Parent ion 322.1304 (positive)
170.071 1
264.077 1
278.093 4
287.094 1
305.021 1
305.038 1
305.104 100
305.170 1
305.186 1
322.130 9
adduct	[M+H]+
neutral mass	321.1226
candidate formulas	C9H17ClFN9O (+0.8 ppm), C17H15N5O2 (+1.7 ppm), C13H20FNO7 (+2.3 ppm), C11H22F3NO4S (+3.0 ppm), C15H20N3O3P (-3.4 ppm); 25 CHNOPSFCl formulas within 5 ppm
formula	C17H15N5O2
smiles	c1cnc(Nc2cccc(O)c2)nc1Nc1ccccc1C(N)=O
instrument	Orbitrap ID-X
collision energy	NCE 30
